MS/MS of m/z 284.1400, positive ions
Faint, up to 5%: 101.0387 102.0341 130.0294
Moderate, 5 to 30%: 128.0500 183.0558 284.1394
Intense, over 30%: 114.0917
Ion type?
[M+H]+
Molecular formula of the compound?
C16H17N3O2
Which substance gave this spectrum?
4-(2-{[(3R)-3-methylmorpholin-4-yl]methyl}-1,3-oxazol-5-yl)benzonitrile
Report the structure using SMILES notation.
CC1COCCN1Cc1ncc(-c2ccc(C#N)cc2)o1
Instrument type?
Bruker timsTOF Pro 2
Collision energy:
stepped 20/40/60 eV
CCS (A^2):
173.8
